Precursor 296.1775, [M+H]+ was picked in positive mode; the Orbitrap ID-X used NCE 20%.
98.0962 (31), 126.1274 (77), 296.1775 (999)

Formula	C17H26ClNO
Fragments	126.1274 C8H16N+; 98.0962 C6H12N+
Class	Benzenoids > Benzene and substituted derivatives > Halobenzenes
Smiles	Clc1ccc(CCCOCCCN2CCCCC2)cc1
Name	Pitolisant
